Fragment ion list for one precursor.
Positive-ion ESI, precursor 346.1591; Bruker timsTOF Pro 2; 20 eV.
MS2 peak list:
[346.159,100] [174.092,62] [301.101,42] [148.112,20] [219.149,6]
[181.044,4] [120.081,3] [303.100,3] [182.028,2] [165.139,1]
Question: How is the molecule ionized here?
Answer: [M+H]+
Question: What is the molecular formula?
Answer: C18H23N3O2S
Question: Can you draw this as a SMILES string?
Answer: O=C(NCCC(=O)NC(CN(C)C)c1ccccc1)c1ccsc1
